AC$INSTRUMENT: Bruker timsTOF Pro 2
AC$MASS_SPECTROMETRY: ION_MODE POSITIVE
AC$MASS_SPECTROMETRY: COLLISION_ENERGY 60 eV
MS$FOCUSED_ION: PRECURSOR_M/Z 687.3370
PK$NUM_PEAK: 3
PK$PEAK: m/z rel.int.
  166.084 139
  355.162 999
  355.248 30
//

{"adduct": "[2M+Na]+", "neutral_mass": "332.1736", "formula": "C18H24N2O4", "fragments": "355.162 C18H24N2NaO4+; 166.084 C7H13NNaO2+", "smiles": "O=C(O)CC1CCCN(C(=O)NCc2cccc3c2CCOC3)C1", "name": "2-(1-{[(3,4-dihydro-1H-2-benzopyran-5-yl)methyl]carbamoyl}piperidin-3-yl)acetic acid"}
